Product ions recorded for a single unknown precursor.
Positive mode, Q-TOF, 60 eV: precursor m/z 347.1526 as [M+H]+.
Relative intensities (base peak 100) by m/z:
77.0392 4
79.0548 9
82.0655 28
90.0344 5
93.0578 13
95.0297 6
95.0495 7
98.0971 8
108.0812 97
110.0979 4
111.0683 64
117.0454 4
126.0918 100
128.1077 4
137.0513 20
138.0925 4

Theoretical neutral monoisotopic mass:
346.1441
Assign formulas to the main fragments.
126.0918 C7H12NO+, 108.0812 C7H10N+, 82.0655 C5H8N+
Formula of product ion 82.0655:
C5H8N+
Q: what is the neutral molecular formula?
C17H19FN4O3
How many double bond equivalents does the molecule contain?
10
Groups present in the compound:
lactam, secondary amine, benzene ring, aryl fluoride
Structure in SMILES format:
C1NC(=O)C(NCc2nc(-c3ccccc3F)no2)C12CCOCC2
Identify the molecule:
4-({[3-(2-fluorophenyl)-1,2,4-oxadiazol-5-yl]methyl}amino)-8-oxa-2-azaspiro[4.5]decan-3-one
